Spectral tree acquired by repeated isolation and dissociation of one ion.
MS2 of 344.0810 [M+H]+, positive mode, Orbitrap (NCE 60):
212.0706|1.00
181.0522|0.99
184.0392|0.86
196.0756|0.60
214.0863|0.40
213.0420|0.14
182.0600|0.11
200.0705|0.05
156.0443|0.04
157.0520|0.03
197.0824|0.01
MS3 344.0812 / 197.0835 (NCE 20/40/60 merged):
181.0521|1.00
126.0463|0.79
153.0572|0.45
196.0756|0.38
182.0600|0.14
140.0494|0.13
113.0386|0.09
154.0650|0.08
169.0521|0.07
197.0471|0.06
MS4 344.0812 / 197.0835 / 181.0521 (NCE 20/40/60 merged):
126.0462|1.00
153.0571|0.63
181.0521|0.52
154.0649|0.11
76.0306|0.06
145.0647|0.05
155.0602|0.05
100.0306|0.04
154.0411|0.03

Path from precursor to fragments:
C15H14N5O3S+, minus C2H3N4O2S gives C13H11NO+, minus CH4 gives C12H7NO+
1. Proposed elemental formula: C15H13N5O3S
2. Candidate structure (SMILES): c1cc(S(=O)(=O)Nc2ncn[nH]2)c2cccc3c2c1N(CC)C3=O
